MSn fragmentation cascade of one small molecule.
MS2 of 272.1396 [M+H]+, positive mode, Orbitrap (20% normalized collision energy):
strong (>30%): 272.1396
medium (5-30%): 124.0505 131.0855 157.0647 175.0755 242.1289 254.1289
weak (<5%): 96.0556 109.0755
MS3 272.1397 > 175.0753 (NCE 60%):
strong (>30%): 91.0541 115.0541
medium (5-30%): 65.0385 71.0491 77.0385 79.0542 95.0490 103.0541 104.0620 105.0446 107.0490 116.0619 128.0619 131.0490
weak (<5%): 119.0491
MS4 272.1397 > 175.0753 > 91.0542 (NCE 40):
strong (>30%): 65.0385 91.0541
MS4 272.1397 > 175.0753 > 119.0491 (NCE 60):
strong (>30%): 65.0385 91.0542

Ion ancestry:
C15H18N3O2+ -(C4H7N3)-> C11H11O2+ -(C4H4O2)-> C7H7+
C15H18N3O2+ -(C4H7N3)-> C11H11O2+ -(C3H4O)-> C8H7O+
FORMULA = C15H17N3O2
SMILES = c1c(C(=O)Nc2cnn(C)c2)cccc1C1CCOC1
